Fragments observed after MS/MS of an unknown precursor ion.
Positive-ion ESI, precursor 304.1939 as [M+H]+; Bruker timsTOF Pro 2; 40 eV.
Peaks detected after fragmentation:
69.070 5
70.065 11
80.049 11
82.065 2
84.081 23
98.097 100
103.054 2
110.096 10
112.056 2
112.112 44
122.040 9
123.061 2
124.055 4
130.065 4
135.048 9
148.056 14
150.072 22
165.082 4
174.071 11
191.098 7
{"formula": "C16H22FN5", "smiles": "CC1CC(NCc2cn(-c3ccc(F)cc3)nn2)CCN1C"}
